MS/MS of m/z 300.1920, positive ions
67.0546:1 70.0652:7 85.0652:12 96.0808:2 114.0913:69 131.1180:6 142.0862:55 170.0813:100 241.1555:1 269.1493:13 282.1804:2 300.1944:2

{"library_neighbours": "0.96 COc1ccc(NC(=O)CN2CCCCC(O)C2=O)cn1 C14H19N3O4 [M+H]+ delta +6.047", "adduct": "[M+H]+", "candidate_formulas": "C14H25N3O4 (+0.7 ppm), C9H26ClN7O2 (+3.6 ppm), C15H21N7 (-3.7 ppm), C17H24F3N (-4.5 ppm), C12H24F3N3O2 (+8.9 ppm); 15 CHNOPSFCl formulas within 10 ppm", "formula": "C14H25N3O4", "fragments": "269.1493 C13H21N2O4+, 170.0813 C8H12NO3+, 142.0862 C7H12NO2+, 131.1180 C6H15N2O+, 114.0913 C6H12NO+, 85.0652 C5H9O+, 70.0652 C4H8N+", "groups": "amide, lactam, alcohol", "smiles": "CNC(=O)C(C)(C)CNC(=O)CN1CCCCC(O)C1=O", "name": "3-[2-(3-hydroxy-2-oxoazepan-1-yl)acetamido]-N,2,2-trimethylpropanamide", "instrument": "Bruker timsTOF Pro 2", "collision_energy": "20/40/60 eV combined", "ccs": "171.9"}
